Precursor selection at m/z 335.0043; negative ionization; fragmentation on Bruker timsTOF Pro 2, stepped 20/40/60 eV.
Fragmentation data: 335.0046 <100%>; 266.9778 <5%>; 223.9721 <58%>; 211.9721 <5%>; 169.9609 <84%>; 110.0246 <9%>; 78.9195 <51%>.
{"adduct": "[M-H]-", "formula": "C14H13BrN2O3", "smiles": "O=C(CCNC(=O)c1ccco1)Nc1cccc(Br)c1"}
